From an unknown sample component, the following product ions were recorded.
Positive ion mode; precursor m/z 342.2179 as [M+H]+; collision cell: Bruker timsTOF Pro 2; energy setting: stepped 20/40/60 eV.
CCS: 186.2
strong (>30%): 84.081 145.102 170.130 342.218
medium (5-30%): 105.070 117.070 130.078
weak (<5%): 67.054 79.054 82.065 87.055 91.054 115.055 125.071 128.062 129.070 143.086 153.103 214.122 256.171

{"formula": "C20H27N3O2", "smiles": "O=C(Cc1ccc2c(c1)CCCC2)N1CCC(N2CCNC2=O)CC1", "name": "1-{1-[2-(5,6,7,8-tetrahydronaphthalen-2-yl)acetyl]piperidin-4-yl}imidazolidin-2-one"}
